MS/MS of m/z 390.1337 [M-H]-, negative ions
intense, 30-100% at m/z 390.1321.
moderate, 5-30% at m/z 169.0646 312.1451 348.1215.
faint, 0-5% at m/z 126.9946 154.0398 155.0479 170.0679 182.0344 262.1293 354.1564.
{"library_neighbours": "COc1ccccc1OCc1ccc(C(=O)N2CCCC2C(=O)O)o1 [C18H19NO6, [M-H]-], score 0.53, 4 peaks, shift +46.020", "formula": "C18H22ClN5O3", "fragments": "348.1215 C16H19ClN5O2-, 312.1451 C16H18N5O2-", "groups": "amide, alcohol, tertiary amine, benzene ring, piperazine, pyrazole, aryl chloride", "smiles": "c1ccc(-n2ncc(C(=O)N3CCN(CCO)CC3)c2NC(C)=O)c(Cl)c1", "instrument": "Orbitrap ID-X", "collision_energy": "merged NCE 20/30/60"}
